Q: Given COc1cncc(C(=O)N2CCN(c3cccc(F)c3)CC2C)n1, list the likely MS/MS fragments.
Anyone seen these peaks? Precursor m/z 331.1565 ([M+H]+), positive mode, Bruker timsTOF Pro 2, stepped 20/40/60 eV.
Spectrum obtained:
      m/z Intensity
   79.030         5
  109.041        85
  136.052        32
  137.041        13
  180.078        85
  193.115         6
  194.097         6
  220.109         6
  274.100        24
  288.115        10
  313.147         6
  331.157       100
Collision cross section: 176.8
